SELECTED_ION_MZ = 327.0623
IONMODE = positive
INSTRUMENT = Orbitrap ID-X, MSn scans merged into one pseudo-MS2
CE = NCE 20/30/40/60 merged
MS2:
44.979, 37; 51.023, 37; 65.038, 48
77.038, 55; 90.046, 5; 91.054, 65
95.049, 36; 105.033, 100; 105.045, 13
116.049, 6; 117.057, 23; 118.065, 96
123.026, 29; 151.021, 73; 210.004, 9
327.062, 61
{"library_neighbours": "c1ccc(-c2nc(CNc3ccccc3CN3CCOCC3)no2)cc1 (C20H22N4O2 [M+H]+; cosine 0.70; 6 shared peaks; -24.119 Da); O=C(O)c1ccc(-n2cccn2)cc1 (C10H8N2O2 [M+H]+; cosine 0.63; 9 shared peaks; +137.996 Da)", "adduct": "[M+H]+", "neutral_mass": "326.0548", "formula": "C17H14N2OS2", "precursor_ion": "C17H15N2OS2+", "fragments": "151.021 C8H7OS+; 105.033 C7H5O+; 91.054 C7H7+; 77.038 C6H5+; 44.979 CHS+", "diagnostic_ions": "105.033 = benzoyl; 77.038 = phenyl", "smiles": "c1(SCC(=O)c2ccccc2)nc(-c2ccccc2C)ns1"}
